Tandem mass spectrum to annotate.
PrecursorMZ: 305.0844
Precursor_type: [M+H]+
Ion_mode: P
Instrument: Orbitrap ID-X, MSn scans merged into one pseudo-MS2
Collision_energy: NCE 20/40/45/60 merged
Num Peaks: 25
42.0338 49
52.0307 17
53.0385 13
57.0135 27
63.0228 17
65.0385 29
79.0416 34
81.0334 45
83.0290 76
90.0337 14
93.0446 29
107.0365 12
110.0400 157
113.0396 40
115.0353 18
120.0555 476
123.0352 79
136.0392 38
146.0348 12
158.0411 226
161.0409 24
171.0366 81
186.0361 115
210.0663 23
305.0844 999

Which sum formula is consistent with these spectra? C14H10F2N4O2
Functional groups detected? amide, benzene ring, imidazole
Canonical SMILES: O=C(Nc1cccc(OC(F)F)c1)c1ccc2nccn2n1
